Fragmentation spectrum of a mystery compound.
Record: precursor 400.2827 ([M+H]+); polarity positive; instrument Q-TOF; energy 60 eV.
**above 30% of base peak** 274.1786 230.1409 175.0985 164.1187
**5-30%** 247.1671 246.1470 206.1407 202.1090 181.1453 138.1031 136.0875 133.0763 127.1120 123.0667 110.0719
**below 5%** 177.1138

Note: [M+H]+ assumed; M = 400.2827 - 1.0073 = 399.2754 Da.
We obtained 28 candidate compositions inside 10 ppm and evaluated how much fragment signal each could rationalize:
C18H34FN7O2 -0.9 ppm, 95%
C21H33N7O +1.9 ppm, 100%
C19H38N5O2P -2.2 ppm, 88%
C25H37NO3 -4.8 ppm, 72%
C21H38FN3OS +8.7 ppm, 78%
Highest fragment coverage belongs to C21H33N7O, which deviates by +1.9 ppm and has RDBE 9.
Peak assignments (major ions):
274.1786 C13H20N7+, loss of C8H14O
181.1453 C9H17N4+, loss of C12H17N3O
175.0985 C9H11N4+, loss of C12H23N3O
164.1187 C9H14N3+, loss of C12H20N4O
138.1031 C7H12N3+, loss of C14H22N4O
136.0875 C7H10N3+, loss of C14H24N4O
133.0763 C8H9N2+, loss of C13H25N5O
Likely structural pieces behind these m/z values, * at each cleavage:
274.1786 *Nc1cc(N2CCC(c3nncn3CC)CC2)ncn1
181.1453 *N1CCC(c2nncn2CC)CC1
175.0985 *Nc1cc(N2CCC(*)CC2)ncn1
164.1187 *CCC(CC*)c1nncn1CC
With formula C21H33N7O, the structure that explains the spectrum is CCn1cnnc1C1CCN(c2cc(NC3CCCOC3C(C)C)ncn2)CC1.
